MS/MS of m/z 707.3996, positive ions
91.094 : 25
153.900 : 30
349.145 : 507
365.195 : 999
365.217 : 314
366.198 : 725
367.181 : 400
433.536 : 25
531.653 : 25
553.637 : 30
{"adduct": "[2M+Na]+", "formula": "C19H26N4O2", "rdbe": "9", "instrument": "Bruker timsTOF Pro 2", "collision_energy": "40 eV", "ccs": "264.7"}
